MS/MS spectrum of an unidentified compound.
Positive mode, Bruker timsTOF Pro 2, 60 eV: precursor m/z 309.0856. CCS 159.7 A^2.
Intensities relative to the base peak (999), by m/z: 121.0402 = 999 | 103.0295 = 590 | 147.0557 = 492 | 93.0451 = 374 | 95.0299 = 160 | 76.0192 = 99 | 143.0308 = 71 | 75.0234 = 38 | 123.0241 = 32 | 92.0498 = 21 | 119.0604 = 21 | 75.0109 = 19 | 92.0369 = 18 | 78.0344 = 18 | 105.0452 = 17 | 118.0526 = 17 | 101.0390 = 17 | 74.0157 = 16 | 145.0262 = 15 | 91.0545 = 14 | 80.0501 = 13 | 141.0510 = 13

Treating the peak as [M+H]+ leaves a neutral of 309.0856 - 1.0073 = 308.0783 Da.
Taking C15H11F3N2O2 from the 66 candidates at 10 ppm (+3.4 ppm error, RDBE 10).
Interpretation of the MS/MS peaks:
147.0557 C8H7N2O+, loss of C7H5F3O
143.0308 C7H5F2O+, loss of C8H7FN2O
123.0241 C7H4FO+, loss of C8H8F2N2O
103.0295 C6H3N2+, loss of C9H9F3O2
93.0451 C5H5N2+, loss of C10H7F3O2
75.0234 C6H3+, loss of C9H9F3N2O2
For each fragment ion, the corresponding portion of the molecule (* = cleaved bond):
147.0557 *CCn1cccc(C#N)c1=O
75.0234 *c1ccccc1*
Match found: C15H11F3N2O2 / N#Cc1cccn(CCOc2ccccc2C(F)(F)F)c1=O
